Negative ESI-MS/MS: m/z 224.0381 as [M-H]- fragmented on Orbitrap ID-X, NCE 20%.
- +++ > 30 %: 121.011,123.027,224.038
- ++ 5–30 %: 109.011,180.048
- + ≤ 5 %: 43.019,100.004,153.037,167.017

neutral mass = 225.0460
precursor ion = C10H10NO3S-
fragments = 180.048 C9H10NOS-, 123.027 C7H7S-, 121.011 C7H5S-, 109.011 C6H5S-, 100.004 C3H2NO3-
neutral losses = CO2 (carbon dioxide) to 180.048
formula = C10H11NO3S
groups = carboxylic acid; amide; thiophene
smiles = O=C(O)CNC(=O)c1cc2c(s1)CCC2
